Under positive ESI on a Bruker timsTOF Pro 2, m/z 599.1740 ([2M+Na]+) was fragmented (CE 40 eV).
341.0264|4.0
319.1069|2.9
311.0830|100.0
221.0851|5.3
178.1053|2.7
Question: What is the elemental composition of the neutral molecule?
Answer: C15H16N2O2S
